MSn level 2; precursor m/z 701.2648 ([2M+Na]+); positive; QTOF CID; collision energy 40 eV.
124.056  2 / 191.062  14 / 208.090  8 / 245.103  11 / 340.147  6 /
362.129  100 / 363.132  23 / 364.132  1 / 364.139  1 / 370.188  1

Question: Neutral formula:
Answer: C19H18FN3O2
Question: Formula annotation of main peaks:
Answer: 191.062 C10H8FN2O+
Question: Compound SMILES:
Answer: Cc1nc(C(NC(=O)Cc2ccccc2C)c2ccccc2F)no1
Question: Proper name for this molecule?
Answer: N-[(2-fluorophenyl)(5-methyl-1,2,4-oxadiazol-3-yl)methyl]-2-(2-methylphenyl)acetamide
